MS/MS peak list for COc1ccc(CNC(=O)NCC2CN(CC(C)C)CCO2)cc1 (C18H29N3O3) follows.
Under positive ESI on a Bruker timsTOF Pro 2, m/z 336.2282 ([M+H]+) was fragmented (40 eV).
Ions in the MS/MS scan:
74.060;3% <C3H8NO+> | 77.039;3% <C6H5+> | 88.076;3% <C4H10NO+> | 91.055;3% <C7H7+> | 98.061;6% <C5H8NO+> | 100.076;6% <C5H10NO+> | 121.066;100% <C8H9O+> | 130.123;9% <C7H16NO+> | 142.123;2% <C8H16NO+> | 143.082;9% <C6H11N2O2+> | 144.139;3% <C8H18NO+> | 154.124;4% <C9H16NO+> | 156.139;29% <C9H18NO+> | 173.166;13% <C9H21N2O+> | 199.145;21% <C10H19N2O2+>
